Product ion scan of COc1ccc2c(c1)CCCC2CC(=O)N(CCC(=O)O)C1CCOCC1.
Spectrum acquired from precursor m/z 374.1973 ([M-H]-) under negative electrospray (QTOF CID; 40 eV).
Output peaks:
- MAJOR (over 30%): 302.177 [C18H24NO3-] 172.098 [C8H14NO3-]
- MODERATE (5 to 30%): 159.082 [C11H11O-] 100.076 [C5H10NO-]
- MINOR (up to 5%): 218.118 [C13H16NO2-] 201.092 [C13H13O2-] 173.060 [C11H9O2-] 142.088 [C7H12NO2-] 112.078 [C6H10NO-]
CCS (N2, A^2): 195.0
